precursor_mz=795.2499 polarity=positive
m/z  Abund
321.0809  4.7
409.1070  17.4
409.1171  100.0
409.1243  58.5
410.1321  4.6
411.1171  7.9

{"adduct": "[2M+Na]+", "neutral_mass": "386.1300", "formula": "C20H22N2O4S", "rdbe": "11", "instrument": "Bruker timsTOF Pro 2", "collision_energy": "40 eV", "ccs": "270.2"}
